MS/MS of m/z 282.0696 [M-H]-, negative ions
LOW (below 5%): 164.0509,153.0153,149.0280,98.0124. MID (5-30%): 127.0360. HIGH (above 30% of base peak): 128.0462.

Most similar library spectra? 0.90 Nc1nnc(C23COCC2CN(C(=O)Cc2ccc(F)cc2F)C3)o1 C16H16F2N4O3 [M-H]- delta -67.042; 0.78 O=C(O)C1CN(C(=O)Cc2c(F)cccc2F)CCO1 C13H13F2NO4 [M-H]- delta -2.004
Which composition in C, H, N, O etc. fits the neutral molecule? C12H11F2N3O3
Annotated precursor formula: C12H10F2N3O3-
Identify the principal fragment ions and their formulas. 128.0462 C4H6N3O2-, 127.0360 C7H5F2-
Structure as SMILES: c1(CN(C)C(=O)Cc2cc(F)ccc2F)noc(O)n1
Identity: 2-(2,5-difluorophenyl)-N-[(5-hydroxy-1,2,4-oxadiazol-3-yl)methyl]-N-methylacetamide
Which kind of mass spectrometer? Bruker timsTOF Pro 2
Collision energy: 40 eV
Collision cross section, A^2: 163.2
